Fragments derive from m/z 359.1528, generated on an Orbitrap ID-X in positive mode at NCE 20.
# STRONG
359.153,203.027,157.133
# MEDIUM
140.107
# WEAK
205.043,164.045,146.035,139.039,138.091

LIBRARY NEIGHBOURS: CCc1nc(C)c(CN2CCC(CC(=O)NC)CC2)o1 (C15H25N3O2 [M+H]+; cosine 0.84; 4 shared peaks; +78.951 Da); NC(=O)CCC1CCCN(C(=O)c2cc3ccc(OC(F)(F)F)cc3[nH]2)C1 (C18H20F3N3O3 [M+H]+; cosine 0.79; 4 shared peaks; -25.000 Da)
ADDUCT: [M+H]+
NEUTRAL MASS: 358.1463
CANDIDATE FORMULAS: C18H22N4O2S (-2.3 ppm), C19H28Cl2O2 (-3.1 ppm), C15H24Cl2N6 (+4.4 ppm); 38 CHNOPSFCl formulas within 5 ppm
FORMULA: C18H22N4O2S
FRAGMENTS: 205.043 C10H9N2OS+, 203.027 C10H7N2OS+, 157.133 C8H17N2O+, 140.107 C8H14NO+
SMILES: O=C(Cc1csc(-c2ccccn2)n1)NCC1CN2CCCC2CO1
